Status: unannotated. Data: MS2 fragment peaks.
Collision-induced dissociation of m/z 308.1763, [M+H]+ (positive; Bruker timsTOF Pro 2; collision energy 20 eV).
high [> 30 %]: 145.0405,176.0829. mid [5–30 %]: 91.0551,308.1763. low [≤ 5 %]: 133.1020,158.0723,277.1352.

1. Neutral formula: C19H21N3O
2. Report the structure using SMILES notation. CCC(Cc1ccccc1)N(C)C(=O)c1cccc2cn[nH]c12
